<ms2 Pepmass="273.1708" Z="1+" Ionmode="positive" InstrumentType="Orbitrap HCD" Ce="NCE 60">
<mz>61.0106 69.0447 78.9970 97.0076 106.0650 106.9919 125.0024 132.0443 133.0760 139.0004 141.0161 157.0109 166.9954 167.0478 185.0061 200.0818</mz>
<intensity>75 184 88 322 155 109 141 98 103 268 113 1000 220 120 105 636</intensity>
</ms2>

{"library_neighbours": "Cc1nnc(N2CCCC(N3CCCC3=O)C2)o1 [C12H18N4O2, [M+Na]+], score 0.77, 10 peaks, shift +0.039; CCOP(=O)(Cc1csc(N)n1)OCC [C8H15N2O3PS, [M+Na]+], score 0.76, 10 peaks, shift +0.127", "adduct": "[M+H]+", "formula": "C15H20N4O", "fragments": "200.0818 C11H10N3O+; 167.0478 C10H5N3+; 69.0447 C3H5N2+", "groups": "urea, benzene ring, pyrazole", "smiles": "Cn1cc(NC(=O)NC(C)(C)C)c(-c2ccccc2)n1"}
